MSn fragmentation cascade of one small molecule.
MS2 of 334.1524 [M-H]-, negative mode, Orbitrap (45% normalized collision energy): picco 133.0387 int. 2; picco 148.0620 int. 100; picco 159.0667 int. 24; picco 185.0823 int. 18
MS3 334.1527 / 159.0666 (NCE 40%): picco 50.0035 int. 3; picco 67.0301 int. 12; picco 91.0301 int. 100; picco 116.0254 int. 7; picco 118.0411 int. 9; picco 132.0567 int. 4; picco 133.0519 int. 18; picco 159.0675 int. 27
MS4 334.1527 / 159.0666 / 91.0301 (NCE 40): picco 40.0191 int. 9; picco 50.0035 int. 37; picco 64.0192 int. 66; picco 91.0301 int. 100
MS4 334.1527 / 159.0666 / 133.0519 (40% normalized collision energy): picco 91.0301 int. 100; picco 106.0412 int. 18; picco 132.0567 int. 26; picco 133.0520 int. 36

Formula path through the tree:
C16H16N9-, minus C8H9N5 gives C8H7N4-, minus C2H2 gives C6H5N4-
formula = C16H17N9
smiles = Cn1cnc2c(N3CCN(c4ncnc5cc[nH]c45)CC3)ncnc21
